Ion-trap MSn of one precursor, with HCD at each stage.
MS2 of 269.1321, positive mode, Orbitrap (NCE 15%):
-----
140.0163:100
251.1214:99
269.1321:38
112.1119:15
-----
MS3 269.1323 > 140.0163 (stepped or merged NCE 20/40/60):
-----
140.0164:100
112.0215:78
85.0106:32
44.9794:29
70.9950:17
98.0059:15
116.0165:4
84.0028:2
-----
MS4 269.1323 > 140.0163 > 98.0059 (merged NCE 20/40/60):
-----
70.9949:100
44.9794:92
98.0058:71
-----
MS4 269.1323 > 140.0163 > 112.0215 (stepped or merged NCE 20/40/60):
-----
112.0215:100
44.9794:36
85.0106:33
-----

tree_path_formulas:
C13H21N2O2S+ -(C7H15NO)-> C6H6NOS+ -(C2H2O)-> C4H4NS+
C13H21N2O2S+ -(C7H15NO)-> C6H6NOS+ -(CO)-> C5H6NS+
Question: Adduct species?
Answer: [M+H]+
Question: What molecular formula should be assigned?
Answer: C13H20N2O2S
Question: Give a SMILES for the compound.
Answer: CN(CC1(O)CCCC1)C(=O)CCc1cscn1
